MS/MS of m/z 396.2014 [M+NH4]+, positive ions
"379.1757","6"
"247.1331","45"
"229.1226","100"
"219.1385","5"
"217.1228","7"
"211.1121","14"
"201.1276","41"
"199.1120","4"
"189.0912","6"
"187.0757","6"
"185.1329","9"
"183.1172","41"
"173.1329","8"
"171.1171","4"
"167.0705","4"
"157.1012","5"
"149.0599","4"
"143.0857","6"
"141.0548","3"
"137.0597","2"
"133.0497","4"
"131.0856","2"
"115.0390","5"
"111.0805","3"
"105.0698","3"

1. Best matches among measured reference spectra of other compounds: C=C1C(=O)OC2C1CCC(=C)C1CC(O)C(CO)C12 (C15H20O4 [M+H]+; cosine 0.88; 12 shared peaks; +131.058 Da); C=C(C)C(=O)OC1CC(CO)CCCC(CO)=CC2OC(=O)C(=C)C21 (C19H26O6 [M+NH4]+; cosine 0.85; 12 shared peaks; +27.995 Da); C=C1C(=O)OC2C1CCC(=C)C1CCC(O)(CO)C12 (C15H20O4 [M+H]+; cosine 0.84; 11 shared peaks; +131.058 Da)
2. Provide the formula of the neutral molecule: C20H26O7
3. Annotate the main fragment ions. 247.1331 C15H19O3+, 229.1226 C15H17O2+, 217.1228 C14H17O2+, 211.1121 C15H15O+, 201.1276 C14H17O+, 185.1329 C14H17+, 183.1172 C14H15+, 173.1329 C13H17+
4. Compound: cnicin
5. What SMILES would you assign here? C1=C(C)CC(OC(=O)C(=C)C(O)CO)C2C(=C)C(=O)OC2C=C(CO)CC1
6. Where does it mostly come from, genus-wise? Centaurea
7. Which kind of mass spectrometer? Orbitrap ID-X
8. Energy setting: NCE 15%
